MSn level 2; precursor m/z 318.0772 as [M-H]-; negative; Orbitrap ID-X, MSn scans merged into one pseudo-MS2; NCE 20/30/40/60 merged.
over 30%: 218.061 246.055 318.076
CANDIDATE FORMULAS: C19H13NO4 (+0.1 ppm), C11H15ClFN5O3 (-0.8 ppm), C10H23FNO3PS2 (+1.2 ppm), C12H13N7O2S (-2.1 ppm), C11H17N3O6S (+2.1 ppm); 35 CHNOPSFCl formulas within 5 ppm
FORMULA: C19H13NO4
PRECURSOR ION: C19H12NO4-
RDBE: 14
SMILES: CCOC(=O)c1c2c3c(cccc3[nH]c1=O)C(=O)c1ccccc1-2
NAME: NQDI-1
